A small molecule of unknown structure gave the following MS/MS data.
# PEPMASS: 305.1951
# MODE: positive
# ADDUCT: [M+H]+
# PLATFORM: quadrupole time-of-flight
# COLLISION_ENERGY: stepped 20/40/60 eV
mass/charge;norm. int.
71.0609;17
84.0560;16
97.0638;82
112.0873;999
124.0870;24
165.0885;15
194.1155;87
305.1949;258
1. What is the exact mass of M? 304.1875
2. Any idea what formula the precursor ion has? C14H24F3N4+
3. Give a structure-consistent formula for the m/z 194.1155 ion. C9H15F3N+
4. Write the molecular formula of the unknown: C14H23F3N4
5. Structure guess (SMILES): CCc1nnc(CNC2CCCCC2CC(F)(F)F)n1C
